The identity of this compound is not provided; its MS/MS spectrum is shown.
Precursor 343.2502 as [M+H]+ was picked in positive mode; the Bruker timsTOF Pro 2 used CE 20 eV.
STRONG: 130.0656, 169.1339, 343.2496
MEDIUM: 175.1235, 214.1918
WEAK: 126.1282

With [M+H]+ as the ion type, we get M = 343.2502 - 1.0073 = 342.2429.
My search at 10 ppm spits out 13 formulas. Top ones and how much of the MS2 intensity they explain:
C17H31FN4O2 -0.5 ppm, 54%
C18H35N2O2P -2.0 ppm, 47%
C19H35ClN2O -2.5 ppm, 47%
C20H30N4O +2.8 ppm, 100%
C17H34N4OS -7.0 ppm, 54%
Highest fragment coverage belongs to C20H30N4O, which deviates by +2.8 ppm and has RDBE 8.
Can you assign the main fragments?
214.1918 C11H24N3O+, loss of C9H7N
175.1235 C11H15N2+, loss of C9H16N2O
169.1339 C9H17N2O+, loss of C11H14N2
130.0656 C9H8N+, loss of C11H23N3O
Putative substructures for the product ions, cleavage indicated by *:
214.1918 *N(CC)C(=O)NC1CCN(CCC)CC1
175.1235 *N(CC)Cc1ccc2[nH]ccc2c1
169.1339 *C(=O)NC1CCN(CCC)CC1
130.0656 *Cc1ccc2[nH]ccc2c1
This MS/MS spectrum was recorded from C1CC(NC(=O)N(CC)Cc2ccc3[nH]ccc3c2)CCN1CCC, which has the formula C20H30N4O.
